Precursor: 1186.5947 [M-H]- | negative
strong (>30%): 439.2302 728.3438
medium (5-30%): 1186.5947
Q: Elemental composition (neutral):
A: C54H85N13O15S
Q: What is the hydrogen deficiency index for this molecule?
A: 19
Q: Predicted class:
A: Organic acids and derivatives > Peptidomimetics > Hybrid peptides
Q: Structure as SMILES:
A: N(C(=O)CNC(=O)C(NC(=O)C(Cc1ccccc1)NC(=O)C(C)NC(=O)C(CC(=O)O)NC(=O)C(CCCCN)NC(=O)C(CO)NC(=O)C1CCCN1C(=O)C1CCC(=O)N1)C(C)CC)C(CC(C)C)C(=O)NC(CCSC)C(N)=O
Q: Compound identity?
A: Eledoisin
Q: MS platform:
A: Orbitrap ID-X
Q: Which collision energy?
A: NCE 20
